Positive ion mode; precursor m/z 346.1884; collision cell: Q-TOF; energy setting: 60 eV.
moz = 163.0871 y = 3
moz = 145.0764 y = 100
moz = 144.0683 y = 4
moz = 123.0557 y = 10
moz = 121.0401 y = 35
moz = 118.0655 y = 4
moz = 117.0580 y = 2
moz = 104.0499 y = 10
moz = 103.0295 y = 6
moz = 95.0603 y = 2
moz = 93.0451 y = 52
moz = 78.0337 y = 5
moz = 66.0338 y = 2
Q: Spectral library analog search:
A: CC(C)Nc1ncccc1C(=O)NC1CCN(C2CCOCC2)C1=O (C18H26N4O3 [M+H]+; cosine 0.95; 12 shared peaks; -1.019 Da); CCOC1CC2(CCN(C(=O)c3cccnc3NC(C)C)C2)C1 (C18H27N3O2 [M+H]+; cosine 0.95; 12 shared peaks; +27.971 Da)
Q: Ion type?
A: [M+H]+
Q: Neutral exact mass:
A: 345.1801
Q: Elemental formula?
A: C17H23N5O3
Q: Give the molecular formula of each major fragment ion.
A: 145.0764 C9H9N2+, 123.0557 C6H7N2O+, 121.0401 C6H5N2O+, 104.0499 C7H6N+, 93.0451 C5H5N2+
Q: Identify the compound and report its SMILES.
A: COC1CC(c2nc(C)no2)N(C(=O)c2cccnc2NC(C)C)C1
